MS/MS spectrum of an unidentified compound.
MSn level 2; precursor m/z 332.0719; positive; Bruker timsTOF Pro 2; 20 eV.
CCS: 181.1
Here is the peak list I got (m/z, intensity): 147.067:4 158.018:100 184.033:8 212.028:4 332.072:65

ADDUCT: [M+H]+
FORMULA: C15H11ClFN5O
NAME: 5-{[1-(3-chloro-4-fluorophenyl)-2-oxopyrrolidin-3-yl]amino}pyrazine-2-carbonitrile
SMILES: N#Cc1cnc(NC2CCN(c3ccc(F)c(Cl)c3)C2=O)cn1
